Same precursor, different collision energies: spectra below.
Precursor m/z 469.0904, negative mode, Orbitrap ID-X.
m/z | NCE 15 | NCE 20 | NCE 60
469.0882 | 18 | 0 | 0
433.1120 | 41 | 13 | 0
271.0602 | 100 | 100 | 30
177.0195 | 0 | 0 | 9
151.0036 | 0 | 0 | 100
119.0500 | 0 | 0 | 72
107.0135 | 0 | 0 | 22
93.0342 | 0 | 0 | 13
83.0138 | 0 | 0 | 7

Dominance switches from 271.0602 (C15H11O5-) to 151.0036 (C7H3O4-) across the collision energy range.
{"adduct": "[M+Cl]-", "formula": "C21H22O10", "np_class": "Shikimates and Phenylpropanoids / Flavonoids / Flavanones", "smiles": "c1(O)cc(OC2OC(CO)C(O)C(O)C2O)cc2c1C(=O)CC(c1ccc(O)cc1)O2", "name": "Prunin", "reported_from": "Prunus avium, Prunus davidiana, Prunus persica and others"}
